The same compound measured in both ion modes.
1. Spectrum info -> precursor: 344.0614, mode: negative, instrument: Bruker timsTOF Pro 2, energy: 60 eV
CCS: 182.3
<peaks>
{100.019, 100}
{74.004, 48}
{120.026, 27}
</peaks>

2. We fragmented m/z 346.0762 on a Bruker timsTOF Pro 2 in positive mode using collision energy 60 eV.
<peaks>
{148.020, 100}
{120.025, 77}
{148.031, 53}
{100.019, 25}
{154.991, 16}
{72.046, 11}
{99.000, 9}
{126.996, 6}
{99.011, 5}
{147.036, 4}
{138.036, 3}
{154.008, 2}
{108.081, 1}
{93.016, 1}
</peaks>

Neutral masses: 345.0687 from 344.0614 as [M-H]-; 345.0689 from 346.0762 as [M+H]+.
What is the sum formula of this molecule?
C17H13ClFN3O2
Base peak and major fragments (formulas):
from the [M+H]+ precursor, 148.020 C8H3FNO+; 138.036 C7H5FNO+; 120.025 C7H3FN+; 72.046 C3H6NO+
Inferred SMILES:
CN(C)C(=O)c1ccc(NC(=O)c2ccc(F)c(C#N)c2)cc1Cl
